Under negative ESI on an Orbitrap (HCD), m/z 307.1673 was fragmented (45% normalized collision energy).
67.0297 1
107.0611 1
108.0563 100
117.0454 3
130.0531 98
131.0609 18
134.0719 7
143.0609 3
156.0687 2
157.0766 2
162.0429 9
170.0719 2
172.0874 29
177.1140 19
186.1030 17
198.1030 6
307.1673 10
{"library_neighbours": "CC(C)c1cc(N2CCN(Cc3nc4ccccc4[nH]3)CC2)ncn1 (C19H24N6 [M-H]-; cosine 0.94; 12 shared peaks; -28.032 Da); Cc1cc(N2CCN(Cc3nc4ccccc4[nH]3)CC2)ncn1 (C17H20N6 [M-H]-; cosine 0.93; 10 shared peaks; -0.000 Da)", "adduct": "[M-H]-", "formula": "C17H20N6", "groups": "tertiary amine, benzene ring, piperazine, imidazole, pyrimidine", "smiles": "Cc1nccc(N2CCN(Cc3nc4ccccc4[nH]3)CC2)n1"}
